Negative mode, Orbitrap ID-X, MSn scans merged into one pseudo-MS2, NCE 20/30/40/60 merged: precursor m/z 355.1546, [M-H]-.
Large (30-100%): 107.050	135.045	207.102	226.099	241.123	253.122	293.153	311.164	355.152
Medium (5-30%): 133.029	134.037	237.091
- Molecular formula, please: C21H24O5
- Report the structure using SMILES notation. COc1cc(CCc2ccccc2)c(C(=O)O)c2c1CC(C(C)(C)O)O2
